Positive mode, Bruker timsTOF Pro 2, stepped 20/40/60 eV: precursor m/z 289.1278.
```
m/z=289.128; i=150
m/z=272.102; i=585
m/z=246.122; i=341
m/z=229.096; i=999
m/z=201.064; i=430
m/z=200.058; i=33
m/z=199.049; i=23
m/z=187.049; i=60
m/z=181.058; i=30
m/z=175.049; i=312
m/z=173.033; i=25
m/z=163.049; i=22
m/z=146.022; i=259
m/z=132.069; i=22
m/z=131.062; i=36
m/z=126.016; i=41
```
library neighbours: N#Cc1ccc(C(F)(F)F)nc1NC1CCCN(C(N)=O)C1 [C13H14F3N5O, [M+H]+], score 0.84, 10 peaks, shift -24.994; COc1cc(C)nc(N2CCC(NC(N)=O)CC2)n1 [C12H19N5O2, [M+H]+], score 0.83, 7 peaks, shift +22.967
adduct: [M+H]+
candidate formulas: C13H20O7 (-1.3 ppm), C12H15F3N4O (+2.5 ppm), C10H20N6S2 (+5.0 ppm), C7H18F2N6O2S (+8.8 ppm), C11H17FN4O4 (-9.9 ppm); 31 CHNOPSFCl formulas within 10 ppm
formula: C12H15F3N4O
fragments: 272.102 C12H13F3N3O+; 246.122 C11H15F3N3+; 229.096 C11H12F3N2+; 201.064 C9H8F3N2+; 187.049 C8H6F3N2+; 175.049 C7H6F3N2+; 146.022 C6H3F3N+
smiles: N(c1ccc(C(F)(F)F)cn1)C1CCCN(C(N)=O)C1
